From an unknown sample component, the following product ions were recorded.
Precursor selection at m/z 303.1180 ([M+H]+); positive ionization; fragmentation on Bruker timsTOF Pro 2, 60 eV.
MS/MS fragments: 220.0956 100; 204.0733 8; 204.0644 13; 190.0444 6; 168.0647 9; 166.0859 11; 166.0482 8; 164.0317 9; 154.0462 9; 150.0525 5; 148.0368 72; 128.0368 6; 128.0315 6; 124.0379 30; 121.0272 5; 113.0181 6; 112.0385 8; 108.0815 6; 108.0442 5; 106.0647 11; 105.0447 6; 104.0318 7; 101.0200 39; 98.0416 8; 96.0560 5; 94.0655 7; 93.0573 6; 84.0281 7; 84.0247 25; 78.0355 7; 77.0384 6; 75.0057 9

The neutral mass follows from [M+H]+ as 303.1180 - 1.0073 = 302.1107 Da.
Mass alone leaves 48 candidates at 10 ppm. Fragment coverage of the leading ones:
C11H13F3N6O +1.4 ppm, 97%
C13H19FN2O3S +2.3 ppm, 87%
C8H14F4N6O2 -2.4 ppm, 85%
C7H20FN6O2PS +5.7 ppm, 93%
C13H14N6O3 -6.7 ppm, 87%
Preferred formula C11H13F3N6O -- +1.4 ppm, RDBE 7, strongest fragment support.
Annotated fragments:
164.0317 C6H5F3NO+, loss of C5H9N5
148.0368 C6H5F3N+, loss of C5H9N5O
124.0379 C4H5F3N+, loss of C7H9N5O
101.0200 C5H3F2+, loss of C6H11FN6O
75.0057 C3HF2+, loss of C8H13FN6O
It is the C11H13F3N6O compound drawn as CC1(C)CN(c2ccc3nnnn3n2)CC(C(F)(F)F)O1.
